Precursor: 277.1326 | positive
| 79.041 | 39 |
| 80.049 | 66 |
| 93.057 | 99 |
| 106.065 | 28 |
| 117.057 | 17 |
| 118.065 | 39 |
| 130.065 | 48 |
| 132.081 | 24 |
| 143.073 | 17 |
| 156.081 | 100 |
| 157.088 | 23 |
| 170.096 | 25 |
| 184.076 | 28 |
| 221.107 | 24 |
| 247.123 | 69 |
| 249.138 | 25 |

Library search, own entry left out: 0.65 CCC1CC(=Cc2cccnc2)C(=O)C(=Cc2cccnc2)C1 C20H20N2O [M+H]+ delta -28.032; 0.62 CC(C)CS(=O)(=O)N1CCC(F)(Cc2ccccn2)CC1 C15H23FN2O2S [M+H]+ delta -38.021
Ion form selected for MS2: [M+H]+
Exact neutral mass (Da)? 276.1263
Candidate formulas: C8H14F2N8O (-2.0 ppm), C7H18F2N4O5 (+2.9 ppm), C18H16N2O (-3.4 ppm), C12H21ClN2O3 (+4.5 ppm); 9 CHNOPSFCl formulas within 5 ppm
Which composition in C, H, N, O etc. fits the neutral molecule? C18H16N2O
Note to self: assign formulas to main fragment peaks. 247.123 C17H15N2+, 156.081 C11H10N+, 80.049 C5H6N+
From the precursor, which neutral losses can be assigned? CH2O (formaldehyde) to 247.123
Report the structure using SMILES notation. n1ccc(C=C2CCCC(=Cc3ccncc3)C2=O)cc1
What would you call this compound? SC66
MS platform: Orbitrap ID-X
Energy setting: NCE 60%
